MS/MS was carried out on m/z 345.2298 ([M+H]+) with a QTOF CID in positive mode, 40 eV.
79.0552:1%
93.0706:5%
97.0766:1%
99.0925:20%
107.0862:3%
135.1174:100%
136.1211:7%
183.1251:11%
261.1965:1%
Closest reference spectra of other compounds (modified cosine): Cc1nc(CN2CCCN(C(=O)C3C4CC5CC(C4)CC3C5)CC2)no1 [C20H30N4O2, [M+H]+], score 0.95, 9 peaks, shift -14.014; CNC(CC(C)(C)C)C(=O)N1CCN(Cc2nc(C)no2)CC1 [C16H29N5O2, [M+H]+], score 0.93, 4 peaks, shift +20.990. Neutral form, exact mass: 344.2212. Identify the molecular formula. C19H28N4O2. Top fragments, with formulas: 183.1251 C8H15N4O+; 135.1174 C10H15+; 107.0862 C8H11+; 99.0925 C5H11N2+; 93.0706 C7H9+. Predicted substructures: amide; tertiary amine; piperazine. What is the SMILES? Cc1nc(CN2CCN(C(=O)C3C4CC5CC(C4)CC3C5)CC2)no1.
